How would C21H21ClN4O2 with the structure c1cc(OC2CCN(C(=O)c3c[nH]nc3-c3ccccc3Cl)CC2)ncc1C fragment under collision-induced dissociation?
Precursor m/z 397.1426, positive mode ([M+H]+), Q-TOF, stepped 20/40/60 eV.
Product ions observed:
- S (>30%): 205.0170
- M (5-30%): 110.0609 / 178.0063 / 288.0903
- W (<5%): 84.0810 / 92.0501 / 150.0113 / 397.1434
Collision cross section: 184.6
